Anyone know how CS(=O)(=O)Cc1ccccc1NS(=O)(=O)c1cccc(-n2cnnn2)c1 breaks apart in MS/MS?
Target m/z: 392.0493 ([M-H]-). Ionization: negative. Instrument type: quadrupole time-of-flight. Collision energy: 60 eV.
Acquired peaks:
63.963:206 78.986:308 115.031:93 116.038:415 117.046:275 218.073:999 220.088:68
Ion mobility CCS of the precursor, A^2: 183.2
